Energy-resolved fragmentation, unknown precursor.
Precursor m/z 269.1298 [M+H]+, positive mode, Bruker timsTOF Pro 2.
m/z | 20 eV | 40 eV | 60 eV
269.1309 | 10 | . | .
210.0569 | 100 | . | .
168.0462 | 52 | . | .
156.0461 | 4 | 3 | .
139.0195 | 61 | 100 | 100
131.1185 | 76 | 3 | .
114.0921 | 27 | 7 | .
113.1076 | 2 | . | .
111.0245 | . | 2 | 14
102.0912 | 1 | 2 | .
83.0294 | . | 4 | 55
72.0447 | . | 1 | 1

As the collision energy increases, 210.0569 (C10H9FNO3+) gives way to 139.0195 (C7H4FO2+) as the dominant ion.
1. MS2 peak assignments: 210.0569 C10H9FNO3+, 168.0462 C8H7FNO2+, 139.0195 C7H4FO2+, 131.1185 C6H15N2O+, 114.0921 C6H12NO+, 111.0245 C6H4FO+, 83.0294 C5H4F+
2. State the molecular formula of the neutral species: C13H17FN2O3
3. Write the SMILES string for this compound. CCCNC(=O)CCNC(=O)c1c(O)cccc1F
